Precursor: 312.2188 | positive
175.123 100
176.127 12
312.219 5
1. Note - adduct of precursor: [M+H]+
2. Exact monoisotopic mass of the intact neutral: 311.2110
3. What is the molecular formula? C18H25N5
4. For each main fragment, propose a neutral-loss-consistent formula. 175.123 C11H15N2+
5. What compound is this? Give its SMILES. Cc1ccc(CNc2ccnc(C(C)C)n2)c(N2CCCC2)n1
6. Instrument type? Bruker timsTOF Pro 2
7. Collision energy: 20 eV
8. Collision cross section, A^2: 183.8
